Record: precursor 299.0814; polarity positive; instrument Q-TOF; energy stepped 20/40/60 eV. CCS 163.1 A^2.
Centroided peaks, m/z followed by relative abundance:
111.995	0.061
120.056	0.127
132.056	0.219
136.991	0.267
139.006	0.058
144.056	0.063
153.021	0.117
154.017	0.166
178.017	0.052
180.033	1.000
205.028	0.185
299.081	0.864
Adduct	[M+H]+
Formula	C14H11ClN6
Smiles	CN(Cc1nnc2ccccn12)c1ccc(Cl)c(C#N)n1
